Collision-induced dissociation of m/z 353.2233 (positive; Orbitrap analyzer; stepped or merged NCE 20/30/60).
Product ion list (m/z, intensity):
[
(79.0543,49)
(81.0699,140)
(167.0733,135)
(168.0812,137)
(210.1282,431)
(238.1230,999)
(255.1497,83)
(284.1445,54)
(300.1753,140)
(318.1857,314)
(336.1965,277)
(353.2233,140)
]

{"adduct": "[M+H]+", "formula": "C22H28N2O2", "fragments": "336.1965 C22H26NO2+; 318.1857 C22H24NO+; 300.1753 C22H22N+; 238.1230 C16H16NO+; 210.1282 C15H16N+", "smiles": "CC(C)c1ccc(-c2ccc(NC3CCC(O)CC3)c(C(N)=O)c2)cc1", "name": "Grp94 Inhibitor-1"}
